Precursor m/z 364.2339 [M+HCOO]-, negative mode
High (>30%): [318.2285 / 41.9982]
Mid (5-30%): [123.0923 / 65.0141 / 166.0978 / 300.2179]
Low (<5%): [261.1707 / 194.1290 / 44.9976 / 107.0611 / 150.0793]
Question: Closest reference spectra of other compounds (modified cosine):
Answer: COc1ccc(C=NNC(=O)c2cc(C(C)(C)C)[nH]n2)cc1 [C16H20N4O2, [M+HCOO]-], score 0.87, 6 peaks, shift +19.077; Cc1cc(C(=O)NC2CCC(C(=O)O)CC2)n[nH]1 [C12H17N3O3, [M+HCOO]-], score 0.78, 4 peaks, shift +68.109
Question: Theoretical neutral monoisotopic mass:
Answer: 319.2372
Question: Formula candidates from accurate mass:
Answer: C16H33NO5 (-0.6 ppm), C17H37NS2 (-3.3 ppm), C17H29N5O (-4.7 ppm); 4 CHNOPSFCl formulas within 5 ppm
Question: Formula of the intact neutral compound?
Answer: C17H29N5O
Question: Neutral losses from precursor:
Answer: CH2O2 (formic acid from the adduct) to 318.2285
Question: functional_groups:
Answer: amide; secondary amine; pyrazole
Question: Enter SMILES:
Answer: CC1(C)CC(=NNC(=O)c2cc(C(C)(C)C)[nH]n2)CC(C)(C)N1
Question: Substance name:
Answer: 3-tert-butyl-N'-(2,2,6,6-tetramethyl-4-piperidinylidene)-1H-pyrazole-5-carbohydrazide
Question: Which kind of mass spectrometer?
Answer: Orbitrap ID-X, MSn scans merged into one pseudo-MS2
Question: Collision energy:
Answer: stepped or merged NCE 15/20/40/60
